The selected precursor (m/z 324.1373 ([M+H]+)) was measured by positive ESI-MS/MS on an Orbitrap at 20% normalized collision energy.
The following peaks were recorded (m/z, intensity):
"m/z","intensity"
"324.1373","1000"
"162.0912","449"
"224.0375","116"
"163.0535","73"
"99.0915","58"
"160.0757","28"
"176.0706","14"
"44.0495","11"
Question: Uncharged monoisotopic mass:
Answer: 323.1304
Question: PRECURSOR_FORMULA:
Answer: C15H22N3O3S+
Question: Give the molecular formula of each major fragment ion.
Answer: 224.0375 C10H10NO3S+, 163.0535 C5H11N2O2S+, 162.0912 C10H12NO+, 99.0915 C5H11N2+
Question: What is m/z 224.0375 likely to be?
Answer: C10H10NO3S+
Question: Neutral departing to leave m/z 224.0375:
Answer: C5H12N2
Question: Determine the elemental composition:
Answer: C15H21N3O3S
Question: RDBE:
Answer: 7
Question: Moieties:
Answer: amide; secondary amine; sulfonamide; benzene ring
Question: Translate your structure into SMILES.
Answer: CC(=O)N1CCc2cc(S(=O)(=O)N3CCCNCC3)ccc21
